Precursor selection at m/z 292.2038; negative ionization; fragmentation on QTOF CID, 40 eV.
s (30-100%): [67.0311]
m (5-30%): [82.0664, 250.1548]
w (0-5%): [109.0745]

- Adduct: [M-H]-
- what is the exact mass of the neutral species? 293.2103
- Identify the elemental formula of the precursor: C16H26N3O2-
- Which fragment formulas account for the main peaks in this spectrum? 250.1548 C13H20N3O2-, 82.0664 C5H8N-, 67.0311 C3H3N2-
- Composition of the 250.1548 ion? C13H20N3O2-
- Neutral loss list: C3H6 (propene) to 250.1548
- What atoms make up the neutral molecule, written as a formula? C16H27N3O2
- Calculate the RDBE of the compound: 5
- Substructures: amide, pyrazole
- Compound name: N-{[(2S,3R)-2-tert-butyloxolan-3-yl]methyl}-1-(propan-2-yl)-1H-pyrazole-5-carboxamide
- Any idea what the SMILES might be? CC(C)n1nccc1C(=O)NCC1CCOC1C(C)(C)C
